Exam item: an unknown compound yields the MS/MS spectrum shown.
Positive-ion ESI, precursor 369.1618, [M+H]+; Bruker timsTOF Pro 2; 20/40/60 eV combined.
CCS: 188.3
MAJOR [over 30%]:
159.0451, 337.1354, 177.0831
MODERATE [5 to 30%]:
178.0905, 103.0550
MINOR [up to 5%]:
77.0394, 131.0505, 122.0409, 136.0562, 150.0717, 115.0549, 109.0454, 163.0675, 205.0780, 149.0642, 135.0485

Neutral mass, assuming [M+H]+: 369.1618 - 1.0073 = 368.1545 Da.
Neutral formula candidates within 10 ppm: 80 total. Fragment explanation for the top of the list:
C14H21FN8OS +0.6 ppm, 100%
C22H25O3P +1.1 ppm, 95%
C21H21FN2O3 +2.5 ppm, 100%
Tied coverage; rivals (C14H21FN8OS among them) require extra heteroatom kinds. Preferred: C21H21FN2O3, +2.5 ppm, RDBE 12.
With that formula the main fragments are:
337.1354 C20H18FN2O2+, loss of methanol (CH4O)
178.0905 C10H11FN2+, loss of C11H11O3
177.0831 C10H10FN2+, loss of C11H12O3
136.0562 C8H7FN+, loss of C13H15NO3
122.0409 C7H5FN+, loss of C14H17NO3
Fragmentation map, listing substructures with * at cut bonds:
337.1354 *Cc1c(C(=O)N2CCN(c3ccccc3F)CC2)oc2ccccc12
178.0905 *N1CCN(c2ccccc2F)CC1
177.0831 *N1CCN(c2ccccc2F)CC1
Identified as COCc1c(C(=O)N2CCN(c3ccccc3F)CC2)oc2ccccc12 (molecular formula C21H21FN2O3).
